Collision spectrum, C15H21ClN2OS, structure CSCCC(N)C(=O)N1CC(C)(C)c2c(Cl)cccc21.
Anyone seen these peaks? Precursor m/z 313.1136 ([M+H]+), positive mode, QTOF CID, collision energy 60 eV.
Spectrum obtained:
MZ 140.026 INT 999 C7H7ClN+;
MZ 182.074 INT 131 C10H13ClN+;
MZ 131.073 INT 88 C9H9N+;
MZ 130.065 INT 84 C9H8N+;
MZ 166.042 INT 78 C9H9ClN+;
MZ 132.081 INT 78 C9H10N+;
MZ 104.052 INT 55 C4H10NS+;
MZ 145.089 INT 48 C10H11N+
